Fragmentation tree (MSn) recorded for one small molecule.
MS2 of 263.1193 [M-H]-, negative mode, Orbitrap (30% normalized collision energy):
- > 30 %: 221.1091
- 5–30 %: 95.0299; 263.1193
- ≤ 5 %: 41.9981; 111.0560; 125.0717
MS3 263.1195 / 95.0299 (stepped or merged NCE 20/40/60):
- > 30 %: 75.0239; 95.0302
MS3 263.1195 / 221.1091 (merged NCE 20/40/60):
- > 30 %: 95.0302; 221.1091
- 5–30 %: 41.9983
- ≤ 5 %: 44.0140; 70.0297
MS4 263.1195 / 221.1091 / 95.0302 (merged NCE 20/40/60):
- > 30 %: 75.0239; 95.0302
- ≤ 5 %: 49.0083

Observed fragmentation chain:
C14H16FN2O2-, minus C8H12N2O2 gives C6H4F-
C14H16FN2O2-, minus C2H2O gives C12H14FN2O-, minus C6H10N2O gives C6H4F-
Formula: C14H17FN2O2
Smiles: c1cc(C(=O)NC2CCN(C(C)=O)CC2)ccc1F
